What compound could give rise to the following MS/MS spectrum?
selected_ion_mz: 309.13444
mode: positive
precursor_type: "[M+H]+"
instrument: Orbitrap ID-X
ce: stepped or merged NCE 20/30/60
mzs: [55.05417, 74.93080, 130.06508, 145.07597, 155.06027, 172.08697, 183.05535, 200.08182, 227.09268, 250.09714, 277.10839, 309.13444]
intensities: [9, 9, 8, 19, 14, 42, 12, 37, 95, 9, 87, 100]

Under [M+H]+, neutral M equals 309.13444 - 1.0073 = 308.1272 Da.
Searched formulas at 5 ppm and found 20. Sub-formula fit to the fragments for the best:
C9H17F5N4O2 0.0 ppm, 82%
C17H16N4O2 -0.5 ppm, 97%
C8H18FN8O2P -0.9 ppm, 97%
C9H18ClFN8O -1.5 ppm, 90%
C10H21F4N2O2P -1.7 ppm, 82%
Parsimony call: C17H16N4O2 (-0.5 ppm, RDBE 12) beats C8H18FN8O2P, which covers the fragments equally but needs more heteroatom kinds.
Product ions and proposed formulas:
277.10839 C16H13N4O+, loss of methanol (CH4O)
227.09268 C12H11N4O+, loss of C5H6O
55.05417 C4H7+, loss of C13H10N4O2
Structural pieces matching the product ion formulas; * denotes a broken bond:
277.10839 *CC#CCn1cnc2c(cnn2-c2ccc(C)cc2)c1=O
227.09268 *n1cnc2c(cnn2-c2ccc(C)cc2)c1=O
55.05417 *CC#CC*
Structure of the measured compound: 5-(4-methoxybut-2-yn-1-yl)-1-(4-methylphenyl)-1H,4H,5H-pyrazolo[3,4-d]pyrimidin-4-one, C17H16N4O2, COCC#CCn1cnc2c(cnn2-c2ccc(C)cc2)c1=O.
